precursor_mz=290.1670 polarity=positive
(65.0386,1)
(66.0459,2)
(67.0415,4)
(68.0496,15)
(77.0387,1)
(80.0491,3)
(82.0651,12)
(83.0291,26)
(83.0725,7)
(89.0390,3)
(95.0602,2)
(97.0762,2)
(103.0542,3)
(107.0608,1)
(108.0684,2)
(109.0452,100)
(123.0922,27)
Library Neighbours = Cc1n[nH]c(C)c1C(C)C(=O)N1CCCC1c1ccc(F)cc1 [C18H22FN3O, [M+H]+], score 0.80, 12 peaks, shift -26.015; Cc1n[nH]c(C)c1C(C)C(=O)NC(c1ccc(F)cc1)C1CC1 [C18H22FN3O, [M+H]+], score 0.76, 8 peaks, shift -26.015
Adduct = [M+H]+
Formula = C16H20FN3O
Rdbe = 8
Smiles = Cc1n[nH]c(C)c1C(C)C(=O)N(C)Cc1ccccc1F
Name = 2-(3,5-dimethyl-1H-pyrazol-4-yl)-N-[(2-fluorophenyl)methyl]-N-methylpropanamide
Instrument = Bruker timsTOF Pro 2
Collision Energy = 60 eV
Ccs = 169.2
